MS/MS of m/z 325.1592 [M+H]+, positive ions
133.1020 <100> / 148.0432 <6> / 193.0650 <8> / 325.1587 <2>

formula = C16H24N2O3S
smiles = Cc1cc(C)cc(C(C)NC(=O)CN2CCS(=O)(=O)CC2)c1
instrument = Bruker timsTOF Pro 2
collision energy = 20 eV
ccs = 181.8
